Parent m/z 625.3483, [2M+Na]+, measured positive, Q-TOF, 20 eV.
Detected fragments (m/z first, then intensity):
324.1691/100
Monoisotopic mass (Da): 301.1790. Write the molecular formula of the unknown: C17H23N3O2. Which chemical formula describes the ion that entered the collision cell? C34H46N6NaO4+. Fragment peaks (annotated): 324.1691 C17H23N3NaO2+.
